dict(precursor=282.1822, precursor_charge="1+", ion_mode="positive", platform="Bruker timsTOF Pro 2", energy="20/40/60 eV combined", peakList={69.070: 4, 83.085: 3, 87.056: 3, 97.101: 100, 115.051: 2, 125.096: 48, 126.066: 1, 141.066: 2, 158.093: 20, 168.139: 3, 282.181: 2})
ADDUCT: [M+H]+
NEUTRAL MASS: 281.1739
PRECURSOR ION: C14H24N3O3+
FRAGMENTS: 158.093 C6H12N3O2+, 125.096 C8H13O+, 97.101 C7H13+, 87.056 C3H7N2O+, 69.070 C5H9+
FORMULA: C14H23N3O3
RDBE: 5
GROUPS: amide; methoxy
SMILES: COCc1noc(C(C)NC(=O)CC2CCCCC2)n1
